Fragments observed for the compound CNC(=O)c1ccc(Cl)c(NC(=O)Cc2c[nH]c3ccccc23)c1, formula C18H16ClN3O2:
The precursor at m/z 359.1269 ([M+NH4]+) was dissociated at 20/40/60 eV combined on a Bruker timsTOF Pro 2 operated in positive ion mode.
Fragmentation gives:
+++ (30-100%): 130.066 [C9H8N+]	342.101 [C18H17ClN3O2+]	311.058 [C17H12ClN2O2+] | ++ (5-30%): 185.048 [C8H10ClN2O+]	77.039 [C6H5+]	275.080	103.055 | + (0-5%): 128.025 [C6H7ClN+]	179.987 [C8H3ClNO2+]	219.093	220.097	218.082
Collision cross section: 264.0
